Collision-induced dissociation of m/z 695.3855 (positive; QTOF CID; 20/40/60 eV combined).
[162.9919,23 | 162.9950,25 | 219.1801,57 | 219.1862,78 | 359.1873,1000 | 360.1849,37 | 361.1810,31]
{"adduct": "[2M+Na]+", "formula": "C17H28N4OS", "precursor_ion": "C34H56N8NaO2S2+", "fragments": "359.1873 C17H28N4NaOS+", "smiles": "s1cnc(CNC(=O)NC2CCN(CC3CCCCC3)CC2)c1"}
